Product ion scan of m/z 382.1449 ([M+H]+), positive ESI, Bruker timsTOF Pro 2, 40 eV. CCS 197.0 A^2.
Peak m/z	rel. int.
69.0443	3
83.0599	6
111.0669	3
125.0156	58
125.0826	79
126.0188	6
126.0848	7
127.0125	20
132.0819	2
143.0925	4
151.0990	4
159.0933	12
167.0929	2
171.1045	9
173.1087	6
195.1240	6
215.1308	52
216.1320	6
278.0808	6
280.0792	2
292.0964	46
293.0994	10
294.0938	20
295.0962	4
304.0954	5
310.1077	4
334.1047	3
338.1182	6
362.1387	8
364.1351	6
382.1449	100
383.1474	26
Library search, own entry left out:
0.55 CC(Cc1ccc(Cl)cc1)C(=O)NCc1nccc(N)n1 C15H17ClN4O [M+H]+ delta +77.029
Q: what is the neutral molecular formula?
C17H21ClFN5O2
Which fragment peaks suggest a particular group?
125.0156 = chlorobenzyl
SMILES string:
Cn1c(C(=O)NCc2ccc(Cl)cc2)nnc1N1CCOC(CCF)C1
